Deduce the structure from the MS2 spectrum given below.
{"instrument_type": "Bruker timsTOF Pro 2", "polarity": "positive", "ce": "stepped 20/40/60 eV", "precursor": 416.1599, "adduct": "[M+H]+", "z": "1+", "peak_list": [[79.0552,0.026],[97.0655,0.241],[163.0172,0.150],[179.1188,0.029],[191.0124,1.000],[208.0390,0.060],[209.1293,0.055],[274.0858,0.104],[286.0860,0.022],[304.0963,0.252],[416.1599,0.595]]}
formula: C19H21F4N3O3
name: 2-fluoro-N-[(oxan-4-yl)[3-(propan-2-yl)-1,2,4-oxadiazol-5-yl]methyl]-5-(trifluoromethyl)benzamide
smiles: C1CC(C(NC(=O)c2cc(C(F)(F)F)ccc2F)c2nc(C(C)C)no2)CCO1
